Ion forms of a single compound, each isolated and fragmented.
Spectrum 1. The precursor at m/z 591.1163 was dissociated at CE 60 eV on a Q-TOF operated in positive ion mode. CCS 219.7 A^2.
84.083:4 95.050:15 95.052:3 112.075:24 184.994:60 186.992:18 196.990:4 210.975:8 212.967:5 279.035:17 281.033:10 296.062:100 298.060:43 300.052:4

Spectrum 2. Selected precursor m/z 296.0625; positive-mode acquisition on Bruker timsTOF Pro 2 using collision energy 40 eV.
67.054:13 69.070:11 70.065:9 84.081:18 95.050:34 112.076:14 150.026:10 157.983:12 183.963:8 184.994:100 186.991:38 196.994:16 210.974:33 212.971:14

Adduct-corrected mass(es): 295.0545 from 591.1163 as [2M+H]+; 295.0552 from 296.0625 as [M+H]+.
Molecular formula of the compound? C13H14ClN3OS
Product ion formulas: from the [2M+H]+ precursor, 296.062 C13H15ClN3OS+, 279.035 C13H12ClN2OS+, 112.075 C6H10NO+, 95.050 C6H7O+, 84.083 C5H10N+
Give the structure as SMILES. C1(=O)CCCC(CNc2nc3cc(Cl)ccc3s2)N1
